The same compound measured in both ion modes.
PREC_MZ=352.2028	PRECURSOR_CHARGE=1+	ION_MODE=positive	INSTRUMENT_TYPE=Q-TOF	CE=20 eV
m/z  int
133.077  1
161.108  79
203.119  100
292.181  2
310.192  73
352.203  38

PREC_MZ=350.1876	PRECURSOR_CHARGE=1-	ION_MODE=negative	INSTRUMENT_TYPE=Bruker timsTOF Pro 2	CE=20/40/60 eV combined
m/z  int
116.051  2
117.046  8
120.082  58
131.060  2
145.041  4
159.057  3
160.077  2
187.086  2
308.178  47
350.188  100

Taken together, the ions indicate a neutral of 351.1955 from 352.2028 as [M+H]+, 351.1949 from 350.1876 as [M-H]-.
FORMULA: C21H25N3O2
FRAGMENTS: from the [M+H]+ precursor, 310.192 C19H24N3O+, 203.119 C12H15N2O+, 161.108 C10H13N2+
SMILES: CC(=O)N1CCCN(CC(=O)Nc2ccc(C)c(C)c2)c2ccccc21
